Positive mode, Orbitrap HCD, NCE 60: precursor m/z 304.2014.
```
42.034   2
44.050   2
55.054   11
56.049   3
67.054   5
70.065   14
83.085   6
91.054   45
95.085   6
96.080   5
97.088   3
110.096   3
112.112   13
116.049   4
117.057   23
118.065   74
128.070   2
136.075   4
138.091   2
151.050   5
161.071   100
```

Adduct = [M+H]+
Candidate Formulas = C12H26ClN7 (+1.0 ppm), C17H25N3O2 (-1.8 ppm), C12H25F4N3O (+2.5 ppm), C10H22FN9O (+3.3 ppm), C10H25N9S (-4.1 ppm)
Formula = C17H25N3O2
Smiles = n1c(NC(=O)N2CCC(OC)C(C)(C)C2)cccc1C1CC1
